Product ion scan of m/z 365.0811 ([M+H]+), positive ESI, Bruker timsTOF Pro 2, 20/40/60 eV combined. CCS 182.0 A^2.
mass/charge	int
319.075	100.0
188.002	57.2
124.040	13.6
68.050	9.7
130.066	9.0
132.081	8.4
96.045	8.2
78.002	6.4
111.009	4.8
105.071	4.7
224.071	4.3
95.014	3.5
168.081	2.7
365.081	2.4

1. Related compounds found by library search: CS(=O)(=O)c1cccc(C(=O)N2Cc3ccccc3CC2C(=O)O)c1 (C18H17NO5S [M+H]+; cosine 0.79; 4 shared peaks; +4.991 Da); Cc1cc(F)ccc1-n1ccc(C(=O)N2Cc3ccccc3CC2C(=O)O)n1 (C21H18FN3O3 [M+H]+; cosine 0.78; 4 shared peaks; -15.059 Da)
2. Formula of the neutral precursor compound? C16H16N2O6S
3. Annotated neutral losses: CH2O2 (formic acid (or H2O + CO)) to 319.075
4. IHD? 10
5. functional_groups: carboxylic acid; amide; sulfonamide; benzene ring; furan
6. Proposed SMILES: CNS(=O)(=O)c1ccc(C(=O)N2Cc3ccccc3CC2C(=O)O)o1
7. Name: 2-[5-(methylsulfamoyl)furan-2-carbonyl]-1,2,3,4-tetrahydroisoquinoline-3-carboxylic acid
